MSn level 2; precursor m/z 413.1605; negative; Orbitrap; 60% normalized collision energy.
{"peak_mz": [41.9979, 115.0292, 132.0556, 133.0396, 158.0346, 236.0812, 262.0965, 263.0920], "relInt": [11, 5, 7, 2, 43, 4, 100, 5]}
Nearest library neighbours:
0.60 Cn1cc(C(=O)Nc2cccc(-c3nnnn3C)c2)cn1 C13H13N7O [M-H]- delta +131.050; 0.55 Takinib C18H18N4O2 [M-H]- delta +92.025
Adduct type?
[M-H]-
Q: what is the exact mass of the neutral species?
414.1692
Elemental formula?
C24H22N4O3
Note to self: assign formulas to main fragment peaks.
263.0920 C15H11N4O-, 262.0965 C16H12N3O-, 236.0812 C14H10N3O-, 158.0346 C8H4N3O-, 132.0556 C7H6N3-, 115.0292 C7H3N2-, 41.9979 CNO-
From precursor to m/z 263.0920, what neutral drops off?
C9H10O2
Identify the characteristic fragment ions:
41.9979 = cyanate
In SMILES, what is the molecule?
CC(NC(=O)OCc1ccccc1)c1ccc(C(=O)Nc2ccnc3[nH]ccc23)cc1
